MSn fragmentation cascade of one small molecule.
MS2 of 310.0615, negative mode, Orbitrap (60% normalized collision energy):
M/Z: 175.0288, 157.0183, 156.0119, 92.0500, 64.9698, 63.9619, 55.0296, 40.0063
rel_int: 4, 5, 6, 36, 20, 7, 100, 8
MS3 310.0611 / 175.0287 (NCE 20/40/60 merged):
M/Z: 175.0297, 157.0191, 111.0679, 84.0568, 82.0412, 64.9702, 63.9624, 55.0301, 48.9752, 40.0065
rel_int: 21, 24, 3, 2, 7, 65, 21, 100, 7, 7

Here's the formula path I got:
C11H12N5O4S-, minus C7H5NO2 gives C4H7N4O2S-
Ion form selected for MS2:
[M-H]-
Formula:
C11H13N5O4S
Assigned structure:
n1cc(S(=O)(=O)NCc2nncn2C)cc(C(=O)O)c1C
